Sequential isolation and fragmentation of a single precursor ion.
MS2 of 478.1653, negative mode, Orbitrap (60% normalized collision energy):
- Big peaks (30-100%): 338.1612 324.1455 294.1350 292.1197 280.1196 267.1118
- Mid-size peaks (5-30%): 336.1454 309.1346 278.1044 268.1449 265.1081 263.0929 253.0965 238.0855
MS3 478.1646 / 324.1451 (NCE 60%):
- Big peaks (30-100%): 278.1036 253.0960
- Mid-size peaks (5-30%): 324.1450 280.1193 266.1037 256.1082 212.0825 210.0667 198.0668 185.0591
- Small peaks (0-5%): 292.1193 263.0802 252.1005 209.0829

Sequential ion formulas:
C25H25ClN5O3-, minus C8H7ClO gives C17H18N5O2-
adduct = [M-H]-
formula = C25H26ClN5O3
smiles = Cc1cc(N2CCOCC2)cc2[nH]c(-c3c(NCC(O)c4cccc(Cl)c4)cc[nH]c3=O)nc12
